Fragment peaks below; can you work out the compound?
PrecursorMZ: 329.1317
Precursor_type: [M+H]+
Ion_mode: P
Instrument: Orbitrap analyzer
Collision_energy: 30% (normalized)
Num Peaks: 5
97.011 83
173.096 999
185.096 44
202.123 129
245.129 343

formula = C18H20N2O2S
smiles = Cc1cc2c(cc1C)C1CC(C)(O2)N(Cc2cccs2)C(=O)N1
